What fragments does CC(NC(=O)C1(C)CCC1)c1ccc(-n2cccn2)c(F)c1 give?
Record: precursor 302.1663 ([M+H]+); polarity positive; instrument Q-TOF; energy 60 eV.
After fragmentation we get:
101.039;56 (C8H5+)|115.055;100|135.058;48|142.064;52|148.056;36 (C9H7FN+)|162.071;45 (C10H9FN+)|168.069;32|189.083;42 (C11H10FN2+)
